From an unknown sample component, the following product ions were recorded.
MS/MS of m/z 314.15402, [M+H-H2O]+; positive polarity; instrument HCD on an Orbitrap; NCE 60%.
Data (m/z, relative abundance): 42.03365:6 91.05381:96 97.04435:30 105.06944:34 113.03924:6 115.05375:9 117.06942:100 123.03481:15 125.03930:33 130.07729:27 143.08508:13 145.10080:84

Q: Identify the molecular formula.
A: C19H22FNO3
Q: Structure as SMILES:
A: CC(O)(CCc1ccccc1)CNC(=O)COc1ccc(F)cc1
